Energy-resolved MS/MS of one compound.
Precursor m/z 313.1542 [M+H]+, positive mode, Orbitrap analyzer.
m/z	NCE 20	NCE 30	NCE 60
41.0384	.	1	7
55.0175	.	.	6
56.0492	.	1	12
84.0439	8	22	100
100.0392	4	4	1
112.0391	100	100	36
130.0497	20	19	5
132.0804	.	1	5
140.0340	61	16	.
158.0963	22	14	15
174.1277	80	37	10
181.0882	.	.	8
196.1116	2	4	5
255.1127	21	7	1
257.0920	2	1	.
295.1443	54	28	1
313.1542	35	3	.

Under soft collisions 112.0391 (C5H6NO2+) leads; under hard collisions 84.0439 (C4H6NO+) leads.
Identify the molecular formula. C18H20N2O3
Give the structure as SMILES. CC1=CC(C)(C)N(C(=O)CN2C(=O)CCC2=O)c2ccccc21
